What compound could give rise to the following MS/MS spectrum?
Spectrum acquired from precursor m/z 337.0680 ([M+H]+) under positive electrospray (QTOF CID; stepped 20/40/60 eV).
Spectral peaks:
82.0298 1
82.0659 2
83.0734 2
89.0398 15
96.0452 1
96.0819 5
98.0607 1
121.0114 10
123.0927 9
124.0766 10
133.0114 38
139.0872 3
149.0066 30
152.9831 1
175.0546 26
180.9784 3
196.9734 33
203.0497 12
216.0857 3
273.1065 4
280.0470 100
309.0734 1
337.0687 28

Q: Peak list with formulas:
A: 280.0470 C13H14NO2S2+; 196.9734 C8H5O2S2+; 133.0114 C8H5S+; 124.0766 C7H10NO+; 89.0398 C7H5+
Q: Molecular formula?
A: C15H16N2O3S2
Q: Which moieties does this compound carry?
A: lactam; sulfonamide; benzene ring; pyrrolidine; thiophene
Q: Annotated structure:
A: O=C1NCCC12CCCN2S(=O)(=O)c1csc2ccccc12
Q: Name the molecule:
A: 1-(1-benzothiophene-3-sulfonyl)-1,7-diazaspiro[4.4]nonan-6-one
